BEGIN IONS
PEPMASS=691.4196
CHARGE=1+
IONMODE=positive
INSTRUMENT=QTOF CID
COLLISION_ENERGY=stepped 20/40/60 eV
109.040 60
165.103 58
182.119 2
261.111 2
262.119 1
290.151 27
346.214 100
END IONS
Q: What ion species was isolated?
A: [2M+H]+
Q: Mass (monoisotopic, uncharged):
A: 345.2052
Q: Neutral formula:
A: C19H27N3O3
Q: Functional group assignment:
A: amide, benzene ring, pyrazole
Q: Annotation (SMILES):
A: CCOc1ccc(OCC)c(NC(=O)c2cnn(C(C)(C)C)c2C)c1
